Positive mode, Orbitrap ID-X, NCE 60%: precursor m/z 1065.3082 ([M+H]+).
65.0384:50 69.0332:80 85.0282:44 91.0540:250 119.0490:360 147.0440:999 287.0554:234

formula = C48H56O27
fragments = 147.0440 C9H7O2+, 119.0490 C8H7O+, 91.0540 C7H7+, 69.0332 C4H5O+, 65.0384 C5H5+
diagnostic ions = 147.0440 = coumaroyl acylium; 91.0540 = benzyl/tropylium
groups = ester, phenol, alcohol, glycoside, benzene ring
smiles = OC1C(C)OC(OC2C(Oc3c(-c4ccc(O)cc4)oc4cc(OC5OC(CO)C(O)C(OC6OC(CO)C(O)C(O)C6O)C5OC(=O)C=Cc5ccc(O)cc5)cc(O)c4c3=O)OC(CO)C(O)C2O)C(O)C1O
reported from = Allium ursinum
